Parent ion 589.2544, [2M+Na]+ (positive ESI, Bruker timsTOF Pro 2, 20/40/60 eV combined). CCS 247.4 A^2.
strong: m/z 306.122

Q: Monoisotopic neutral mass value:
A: 283.1321
Q: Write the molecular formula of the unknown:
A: C16H17N3O2
